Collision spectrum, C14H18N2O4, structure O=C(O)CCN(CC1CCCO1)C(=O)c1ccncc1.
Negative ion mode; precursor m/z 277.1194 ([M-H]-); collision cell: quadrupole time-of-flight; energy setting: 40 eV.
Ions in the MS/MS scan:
s [30-100%]	78.034 [C5H4N-]
m [5-30%]	121.040 [C6H5N2O-]; 205.097 [C11H13N2O2-]
Ion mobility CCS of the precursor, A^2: 186.0
